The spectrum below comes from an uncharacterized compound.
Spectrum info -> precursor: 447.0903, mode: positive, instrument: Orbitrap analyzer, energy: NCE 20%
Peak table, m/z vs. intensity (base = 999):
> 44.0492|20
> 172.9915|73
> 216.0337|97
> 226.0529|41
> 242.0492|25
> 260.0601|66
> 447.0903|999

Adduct [M+H]+ -> M = 447.0903 - 1.0073 = 446.0830 Da
188 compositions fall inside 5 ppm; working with C19H24Cl2N2O4S (-0.8 ppm; RDBE 8).
The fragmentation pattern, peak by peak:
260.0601 C12H16Cl2NO+, loss of C7H9NO3S
226.0529 C10H12NO3S+, loss of C9H13Cl2NO
216.0337 C10H12Cl2N+, loss of C9H13NO4S
172.9915 C8H7Cl2+, loss of C11H18N2O4S
Possible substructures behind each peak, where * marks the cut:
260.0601 *CC(O)CN(C)CCc1ccc(Cl)c(Cl)c1
226.0529 *CC(*)COc1ccc(NS(C)(=O)=O)cc1
216.0337 *CN(C)CCc1ccc(Cl)c(Cl)c1
172.9915 *CCc1ccc(Cl)c(Cl)c1
Our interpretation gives N-(4-{3-[2-(3,4-Dichlorophenyl)ethyl](methyl)amino]-2-hydroxypropoxy}phenyl)methanesulfonamide (C19H24Cl2N2O4S): CN(CCc1ccc(Cl)c(Cl)c1)CC(O)COc1ccc(NS(C)(=O)=O)cc1
Is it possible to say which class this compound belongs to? Sulfanilides
